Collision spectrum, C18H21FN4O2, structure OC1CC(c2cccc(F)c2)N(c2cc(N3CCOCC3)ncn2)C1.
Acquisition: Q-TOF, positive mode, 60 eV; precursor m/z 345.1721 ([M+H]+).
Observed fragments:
>30%: 109.041,127.054 [C10H7+],135.064,136.087 [C7H10N3+],137.071,137.083 [C6H9N4+],146.056,147.062 [C10H8F+],149.082 [C7H9N4+],163.098 [C8H11N4+],179.085,193.109 [C9H13N4O+],217.109,218.116,223.120 [C10H15N4O2+]
5-30%: 165.087
